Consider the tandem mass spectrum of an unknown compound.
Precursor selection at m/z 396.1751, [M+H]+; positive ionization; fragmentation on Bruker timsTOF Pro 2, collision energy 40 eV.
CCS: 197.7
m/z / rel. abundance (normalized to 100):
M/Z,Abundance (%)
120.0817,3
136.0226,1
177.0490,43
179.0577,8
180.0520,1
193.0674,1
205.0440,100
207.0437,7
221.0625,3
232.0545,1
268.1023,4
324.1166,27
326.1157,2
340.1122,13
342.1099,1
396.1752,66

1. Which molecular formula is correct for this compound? C22H25N3O2S
2. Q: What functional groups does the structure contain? amide, benzene ring, morpholine, thiophene, pyrimidine
3. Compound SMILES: Cc1nc(C)c2c(C)c(C(=O)N3CC(c4ccccc4)OCC3(C)C)sc2n1
